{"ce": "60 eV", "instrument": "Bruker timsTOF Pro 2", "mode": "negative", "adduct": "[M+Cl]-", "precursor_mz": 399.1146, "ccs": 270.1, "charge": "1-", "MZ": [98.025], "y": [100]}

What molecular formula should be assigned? C18H24N2O4S. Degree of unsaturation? 8. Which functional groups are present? imide, sulfonamide, benzene ring. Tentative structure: O=C1CCC(=O)N1CCNS(=O)(=O)c1ccc(C2CCCCC2)cc1.
